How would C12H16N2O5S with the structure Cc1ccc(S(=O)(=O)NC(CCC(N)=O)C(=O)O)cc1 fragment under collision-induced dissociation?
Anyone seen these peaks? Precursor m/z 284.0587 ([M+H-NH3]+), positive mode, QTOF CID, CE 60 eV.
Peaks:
65.039/21.5|84.045/6.3 (C4H6NO+)|91.054/100.0 (C7H7+)|93.057/2.2
Collision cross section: 163.8
